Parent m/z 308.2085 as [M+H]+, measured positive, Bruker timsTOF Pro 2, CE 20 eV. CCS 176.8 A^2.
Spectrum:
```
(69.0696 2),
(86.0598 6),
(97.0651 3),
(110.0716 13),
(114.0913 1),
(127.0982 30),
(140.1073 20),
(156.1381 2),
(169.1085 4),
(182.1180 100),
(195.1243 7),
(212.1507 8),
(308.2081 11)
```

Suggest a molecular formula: C15H25N5O2. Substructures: amide. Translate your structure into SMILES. CCC(NC(=O)CC(C)NC(=O)C1CCCC1)c1nnc[nH]1. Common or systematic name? 3-(cyclopentylformamido)-N-[1-(4H-1,2,4-triazol-3-yl)propyl]butanamide.
